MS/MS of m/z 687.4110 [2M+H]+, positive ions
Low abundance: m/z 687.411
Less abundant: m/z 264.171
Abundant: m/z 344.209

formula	C18H25N5O2
fragments	344.209 C18H26N5O2+, 264.171 C14H22N3O2+
smiles	CC(C)Cc1cc(C(=O)N2CCN(Cc3cn[nH]c3)CC2)cc(O)n1
name	6-(2-methylpropyl)-4-{4-[(1H-pyrazol-4-yl)methyl]piperazine-1-carbonyl}pyridin-2-ol
instrument	Bruker timsTOF Pro 2
collision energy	20 eV
ccs	271.0
